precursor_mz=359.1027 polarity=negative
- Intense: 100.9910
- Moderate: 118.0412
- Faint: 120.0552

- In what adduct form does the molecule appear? [M-H]-
- What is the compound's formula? C16H17ClN6O2
- Sum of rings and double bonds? 11
- Annotated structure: O=C(NC1CC(Cn2cc(Cl)cn2)CC1O)c1ccn2ccnc2n1
- Which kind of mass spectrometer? Bruker timsTOF Pro 2
- CE: 40 eV
- CCS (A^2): 191.5
